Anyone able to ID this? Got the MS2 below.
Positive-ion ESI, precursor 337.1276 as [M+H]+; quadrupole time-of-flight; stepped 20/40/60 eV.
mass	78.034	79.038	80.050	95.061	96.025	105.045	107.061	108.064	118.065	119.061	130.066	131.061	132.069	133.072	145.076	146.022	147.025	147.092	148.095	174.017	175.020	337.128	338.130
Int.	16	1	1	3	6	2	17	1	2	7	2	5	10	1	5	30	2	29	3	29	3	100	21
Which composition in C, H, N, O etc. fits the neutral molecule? C16H15F3N4O. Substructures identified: amide, aniline nitrogen, pyridine, pyrrolidine, trifluoromethyl. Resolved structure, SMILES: FC(F)(F)c1ncccc1C(=O)NC1CCN(c2ccccn2)C1.
